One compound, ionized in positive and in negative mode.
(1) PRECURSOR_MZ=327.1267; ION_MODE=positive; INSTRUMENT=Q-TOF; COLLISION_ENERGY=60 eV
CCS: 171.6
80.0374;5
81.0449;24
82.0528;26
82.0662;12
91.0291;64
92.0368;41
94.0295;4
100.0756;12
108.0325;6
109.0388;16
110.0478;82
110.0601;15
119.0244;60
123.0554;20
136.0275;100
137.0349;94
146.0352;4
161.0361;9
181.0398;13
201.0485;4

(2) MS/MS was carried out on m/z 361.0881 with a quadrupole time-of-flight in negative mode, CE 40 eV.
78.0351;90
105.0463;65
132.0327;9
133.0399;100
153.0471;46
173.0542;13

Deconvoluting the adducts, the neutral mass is 326.1194 from 327.1267 as [M+H]+; 326.1187 from 361.0881 as [M+Cl]-.
{"formula": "C14H16F2N4O3", "fragments": "from the [M+Cl]- precursor, 153.0471 C7H6FN2O-, 133.0399 C7H5N2O-, 105.0463 C6H5N2-, 78.0351 C5H4N-", "smiles": "CCc1onc(C)c1NC(=O)Nc1cccnc1OCC(F)F"}
